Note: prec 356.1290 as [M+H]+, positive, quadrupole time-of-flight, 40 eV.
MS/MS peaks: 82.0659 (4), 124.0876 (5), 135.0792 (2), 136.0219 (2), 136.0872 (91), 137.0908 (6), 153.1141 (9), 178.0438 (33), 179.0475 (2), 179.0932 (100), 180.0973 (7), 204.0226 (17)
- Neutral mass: 355.1215
- Any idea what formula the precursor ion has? C16H18N7OS+
- What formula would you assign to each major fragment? 204.0226 C9H6N3OS+; 179.0932 C8H11N4O+; 178.0438 C8H8N3S+; 153.1141 C7H13N4+; 136.0872 C7H10N3+
- Label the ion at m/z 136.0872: C7H10N3+
- Which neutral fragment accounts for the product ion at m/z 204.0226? C7H12N4
- Assigned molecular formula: C16H17N7OS
- Unsaturation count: 12
- Which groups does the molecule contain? urea, pyridine, thiazole
- Structure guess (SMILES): Cn1c(CNC(=O)Nc2nc(-c3cccnc3)cs2)nnc1C1CC1
- Which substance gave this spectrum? 3-[(5-cyclopropyl-4-methyl-4H-1,2,4-triazol-3-yl)methyl]-1-[4-(pyridin-3-yl)-1,3-thiazol-2-yl]urea
